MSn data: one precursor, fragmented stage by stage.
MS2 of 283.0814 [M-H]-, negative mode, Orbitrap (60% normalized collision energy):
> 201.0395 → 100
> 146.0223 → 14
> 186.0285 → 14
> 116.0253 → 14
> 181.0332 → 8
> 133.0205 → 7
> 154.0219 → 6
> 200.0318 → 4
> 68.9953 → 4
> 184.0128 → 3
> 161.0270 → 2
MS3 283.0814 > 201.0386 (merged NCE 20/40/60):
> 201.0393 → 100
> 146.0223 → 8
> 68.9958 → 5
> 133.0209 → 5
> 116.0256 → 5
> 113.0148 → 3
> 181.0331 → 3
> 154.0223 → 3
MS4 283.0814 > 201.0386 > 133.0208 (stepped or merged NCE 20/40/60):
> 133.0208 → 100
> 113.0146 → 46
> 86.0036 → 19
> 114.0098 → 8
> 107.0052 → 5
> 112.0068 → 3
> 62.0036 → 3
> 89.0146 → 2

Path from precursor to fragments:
C12H10F3N4O- -(C5H6O)-> C7H4F3N4-
Q: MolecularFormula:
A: C12H11F3N4O
Q: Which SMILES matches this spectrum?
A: c12nc(C(F)(F)F)ccc1c(NC(=O)C1CC1C)n[nH]2
